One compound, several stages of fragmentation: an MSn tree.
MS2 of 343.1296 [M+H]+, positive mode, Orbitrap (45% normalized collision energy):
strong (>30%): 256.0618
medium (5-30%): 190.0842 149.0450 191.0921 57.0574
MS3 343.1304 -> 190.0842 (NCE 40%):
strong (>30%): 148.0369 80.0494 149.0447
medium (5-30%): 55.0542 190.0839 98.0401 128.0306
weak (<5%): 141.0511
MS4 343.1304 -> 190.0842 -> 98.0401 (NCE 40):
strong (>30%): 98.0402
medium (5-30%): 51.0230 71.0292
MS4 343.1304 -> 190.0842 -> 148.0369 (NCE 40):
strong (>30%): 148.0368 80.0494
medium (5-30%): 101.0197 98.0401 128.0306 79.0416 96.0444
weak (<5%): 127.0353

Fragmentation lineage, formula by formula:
C13H22F3N2O3S+ -(C4H11NO3S)-> C9H11F3N+ -(C3H6)-> C6H5F3N+
Elemental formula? C13H21F3N2O3S. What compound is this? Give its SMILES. CC(C)NC(=O)CN1CC2C(C(F)(F)F)(CCCS2(=O)=O)C1.
